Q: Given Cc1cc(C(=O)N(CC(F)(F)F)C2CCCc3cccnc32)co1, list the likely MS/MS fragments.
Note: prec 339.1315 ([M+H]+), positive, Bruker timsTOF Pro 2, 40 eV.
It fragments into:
132.0811 (100, C9H10N+), 109.0288 (90, C6H5O2+), 117.0578 (24, C8H7N+), 130.0656 (6, C9H8N+), 81.0339 (4, C5H5O+)
